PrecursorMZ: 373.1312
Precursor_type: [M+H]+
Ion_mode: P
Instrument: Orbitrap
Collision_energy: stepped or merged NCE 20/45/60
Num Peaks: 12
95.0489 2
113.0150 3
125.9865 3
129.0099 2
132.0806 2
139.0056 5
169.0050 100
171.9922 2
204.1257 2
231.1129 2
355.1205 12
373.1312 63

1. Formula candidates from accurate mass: C20H21ClN2O3 (-0.4 ppm), C11H23ClFN6O3P (-0.7 ppm), C15H22Cl2N6O (+1.9 ppm), C10H21FN6O6S (+3.2 ppm), C12H18FN8O3P (+4.2 ppm); 53 CHNOPSFCl formulas within 5 ppm
2. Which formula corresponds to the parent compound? C20H21ClN2O3
3. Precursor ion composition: C20H22ClN2O3+
4. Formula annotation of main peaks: 355.1205 C20H20ClN2O2+, 169.0050 C8H6ClO2+, 125.9865 C6H3ClO+
5. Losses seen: H2O (water) to 355.1205
6. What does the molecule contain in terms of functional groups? amide; lactam; methoxy; benzene ring; aryl chloride
7. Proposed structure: COc1ccc(Cl)cc1C(=O)Nc1ccc(C)c(N2CCCCC2=O)c1
